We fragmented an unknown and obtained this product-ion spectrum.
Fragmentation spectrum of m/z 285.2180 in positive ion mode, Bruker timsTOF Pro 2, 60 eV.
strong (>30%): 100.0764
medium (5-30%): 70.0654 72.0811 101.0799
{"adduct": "[M+H]+", "neutral_mass": "284.2100", "formula": "C15H28N2O3", "rdbe": "3", "smiles": "CC(C)(C)C1OCCC1CNC(=O)CN1CCOCC1"}
